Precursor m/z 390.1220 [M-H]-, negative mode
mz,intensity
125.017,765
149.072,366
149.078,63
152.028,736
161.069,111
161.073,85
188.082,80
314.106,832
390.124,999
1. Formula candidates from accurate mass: C14H27F2NO5S2 (-1.5 ppm), C19H22ClN3O4 (-1.6 ppm), C14H25ClF3N3O2S (-3.9 ppm), C12H24ClF2N5O3S (+9.3 ppm); 127 CHNOPSFCl formulas within 10 ppm
2. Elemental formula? C19H22ClN3O4
3. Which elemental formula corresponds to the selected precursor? C19H21ClN3O4-
4. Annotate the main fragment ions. 314.106 C17H17ClN3O-, 188.082 C10H10N3O-, 152.028 C8H7ClN-, 149.072 C8H9N2O-, 125.017 C7H6Cl-
5. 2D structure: COC1(c2nc(C3CC3)no2)CCN(Cc2cccc(C(=O)O)c2Cl)CC1
6. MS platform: Bruker timsTOF Pro 2
7. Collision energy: 20 eV
8. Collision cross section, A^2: 211.0
